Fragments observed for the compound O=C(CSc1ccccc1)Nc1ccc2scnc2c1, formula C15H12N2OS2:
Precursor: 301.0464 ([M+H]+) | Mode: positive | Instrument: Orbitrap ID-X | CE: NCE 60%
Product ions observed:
191.0269|100.0 C9H7N2OS+
151.0320|18.0 C7H7N2S+
150.0241|11.5 C7H6N2S+
123.0258|9.7 C7H7S+
163.0320|6.1 C8H7N2S+
44.9791|5.3 CHS+
149.0290|4.9 C8H7NS+
